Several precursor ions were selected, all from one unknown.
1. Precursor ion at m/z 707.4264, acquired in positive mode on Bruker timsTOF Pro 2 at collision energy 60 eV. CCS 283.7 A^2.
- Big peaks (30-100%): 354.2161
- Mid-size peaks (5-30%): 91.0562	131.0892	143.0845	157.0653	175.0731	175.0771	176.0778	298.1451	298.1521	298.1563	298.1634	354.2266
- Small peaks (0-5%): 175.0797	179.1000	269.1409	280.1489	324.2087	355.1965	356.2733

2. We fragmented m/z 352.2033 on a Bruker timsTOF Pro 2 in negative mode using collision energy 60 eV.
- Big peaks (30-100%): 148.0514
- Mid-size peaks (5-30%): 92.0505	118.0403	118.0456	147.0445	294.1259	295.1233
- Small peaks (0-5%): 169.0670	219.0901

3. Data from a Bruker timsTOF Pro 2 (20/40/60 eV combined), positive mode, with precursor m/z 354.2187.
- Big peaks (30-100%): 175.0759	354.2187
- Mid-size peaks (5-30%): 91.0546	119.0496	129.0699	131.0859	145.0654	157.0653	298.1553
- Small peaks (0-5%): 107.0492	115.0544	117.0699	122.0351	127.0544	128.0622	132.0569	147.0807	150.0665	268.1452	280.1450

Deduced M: 353.2096 from 707.4264 as [2M+H]+; 353.2106 from 352.2033 as [M-H]-; 353.2114 from 354.2187 as [M+H]+.
Based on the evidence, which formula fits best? C21H27N3O2
Product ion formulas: from the [M-H]- precursor, 294.1259 C17H16N3O2-, 148.0514 C7H6N3O-, 147.0445 C9H7O2-, 118.0403 C6H4N3-, 92.0505 C6H6N-
Name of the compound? N-[5-cyclopropyl-1-(2-methylpropyl)-1H-pyrazol-4-yl]-3-(oxolan-3-yl)benzamide
What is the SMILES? CC(C)Cn1ncc(NC(=O)c2cccc(C3CCOC3)c2)c1C1CC1
